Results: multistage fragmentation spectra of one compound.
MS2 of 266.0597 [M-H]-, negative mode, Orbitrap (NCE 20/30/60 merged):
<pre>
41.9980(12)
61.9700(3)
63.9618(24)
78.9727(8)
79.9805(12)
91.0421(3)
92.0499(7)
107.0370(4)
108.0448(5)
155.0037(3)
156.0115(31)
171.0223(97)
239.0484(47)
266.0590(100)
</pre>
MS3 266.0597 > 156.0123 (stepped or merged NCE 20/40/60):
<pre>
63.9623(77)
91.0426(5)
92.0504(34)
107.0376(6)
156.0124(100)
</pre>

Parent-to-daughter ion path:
C11H12N3O3S- -(C5H6N2O)-> C6H6NO2S-
formula	C11H13N3O3S
class	Benzene and substituted derivatives / Benzenesulfonamides
smiles	Cc1noc(NS(=O)(=O)c2ccc(N)cc2)c1C
name	sulfisoxazole
